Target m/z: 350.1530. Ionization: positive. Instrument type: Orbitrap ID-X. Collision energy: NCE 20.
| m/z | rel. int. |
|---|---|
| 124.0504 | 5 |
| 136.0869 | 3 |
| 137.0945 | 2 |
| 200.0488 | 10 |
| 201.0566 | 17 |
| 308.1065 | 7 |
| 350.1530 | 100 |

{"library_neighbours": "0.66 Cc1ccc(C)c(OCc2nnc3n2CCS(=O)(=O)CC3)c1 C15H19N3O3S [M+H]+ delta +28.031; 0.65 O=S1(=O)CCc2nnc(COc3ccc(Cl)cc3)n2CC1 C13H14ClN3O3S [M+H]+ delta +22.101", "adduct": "[M+H]+", "formula": "C17H23N3O3S", "precursor_ion": "C17H24N3O3S+", "fragments": "308.1065 C14H18N3O3S+; 201.0566 C7H11N3O2S+; 200.0488 C7H10N3O2S+", "neutral_losses": "C3H6 (propene) to 308.1065", "smiles": "Cc1ccc(C(C)C)c(OCc2nnc3n2CCS(=O)(=O)CC3)c1"}
